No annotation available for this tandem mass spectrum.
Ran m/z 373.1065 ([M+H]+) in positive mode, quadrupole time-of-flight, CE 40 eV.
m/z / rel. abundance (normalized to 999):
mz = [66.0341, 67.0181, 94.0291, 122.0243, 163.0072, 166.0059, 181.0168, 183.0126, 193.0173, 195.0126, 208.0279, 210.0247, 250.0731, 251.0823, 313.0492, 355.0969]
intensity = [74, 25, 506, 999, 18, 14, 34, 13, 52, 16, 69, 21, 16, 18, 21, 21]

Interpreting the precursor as [M+H]+ gives M = 373.1065 - 1.0073, i.e. 372.0992 Da.
Of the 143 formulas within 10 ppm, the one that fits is C18H17ClN4O3 (+0.8 ppm, RDBE 12).
Observed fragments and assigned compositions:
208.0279 C9H7ClN3O+, loss of C9H11NO2
193.0173 C9H6ClN2O+, loss of C9H12N2O2
122.0243 C6H4NO2+, loss of C12H14ClN3O
94.0291 C5H4NO+, loss of C13H14ClN3O2
66.0341 C4H4N+, loss of C14H14ClN3O3
Q: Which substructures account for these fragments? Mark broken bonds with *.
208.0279 *N(*)Cc1nc2cc(Cl)ccc2c(=O)[nH]1
193.0173 *Cc1nc2cc(Cl)ccc2c(=O)[nH]1
122.0243 *C(=O)c1cc[nH]c(=O)c1
94.0291 *c1cc[nH]c(=O)c1
Spectrum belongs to N-[(7-chloro-4-oxo-3,4-dihydroquinazolin-2-yl)methyl]-2-oxo-N-propyl-1,2-dihydropyridine-4-carboxamide (C18H17ClN4O3); structure given as CCCN(Cc1nc2cc(Cl)ccc2c(=O)[nH]1)C(=O)c1cc[nH]c(=O)c1.
